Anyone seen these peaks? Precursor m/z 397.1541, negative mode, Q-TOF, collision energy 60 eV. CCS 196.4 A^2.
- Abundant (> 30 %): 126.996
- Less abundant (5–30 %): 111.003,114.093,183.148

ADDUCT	[M+HCOO]-
CANDIDATE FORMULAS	C14H26FN2O5P (-1.2 ppm), C18H25ClN2O3 (+1.5 ppm), C14H23F3N4OS (+4.1 ppm), C13H22F6N2O2 (-7.5 ppm), C14H26F5O2P (-9.0 ppm); 59 CHNOPSFCl formulas within 10 ppm
FORMULA	C18H25ClN2O3
FRAGMENTS	126.996 C6H4ClO-, 114.093 C6H12NO-
SMILES	CC(C)CNC(=O)C1CCCN(C(=O)COc2ccc(Cl)cc2)C1
NAME	1-[2-(4-chlorophenoxy)acetyl]-N-(2-methylpropyl)piperidine-3-carboxamide
